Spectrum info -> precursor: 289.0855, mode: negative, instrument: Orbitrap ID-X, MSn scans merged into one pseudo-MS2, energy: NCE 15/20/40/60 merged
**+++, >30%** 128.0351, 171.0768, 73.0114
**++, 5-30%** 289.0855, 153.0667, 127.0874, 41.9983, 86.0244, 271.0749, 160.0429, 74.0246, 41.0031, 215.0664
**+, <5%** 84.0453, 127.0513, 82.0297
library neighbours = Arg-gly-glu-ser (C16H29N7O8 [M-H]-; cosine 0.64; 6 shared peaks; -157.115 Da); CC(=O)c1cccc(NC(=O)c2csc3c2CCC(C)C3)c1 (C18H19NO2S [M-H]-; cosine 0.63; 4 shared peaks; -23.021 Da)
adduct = [M-H]-
formula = C11H18N2O5S
class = Carboxylic acids and derivatives
np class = Amino acids and Peptides / Small peptides / Dipeptides
smiles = C(SCC=C)C(NC(=O)CCC(N)C(=O)O)C(=O)O
name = gamma-Glutamyl-S-allylcysteine
